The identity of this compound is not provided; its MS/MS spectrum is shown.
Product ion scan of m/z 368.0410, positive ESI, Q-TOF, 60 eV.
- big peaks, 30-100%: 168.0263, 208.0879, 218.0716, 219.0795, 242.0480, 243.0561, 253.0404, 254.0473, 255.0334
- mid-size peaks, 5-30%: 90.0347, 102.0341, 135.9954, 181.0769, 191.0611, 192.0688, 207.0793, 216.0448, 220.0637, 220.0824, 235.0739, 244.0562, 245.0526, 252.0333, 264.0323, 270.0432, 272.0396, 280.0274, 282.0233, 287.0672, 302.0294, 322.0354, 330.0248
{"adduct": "[M+H]+", "formula": "C16H9ClF3N3O2", "smiles": "O=C(Nc1cc(Cl)ccc1-c1nc2ccccc2nc1O)C(F)(F)F"}
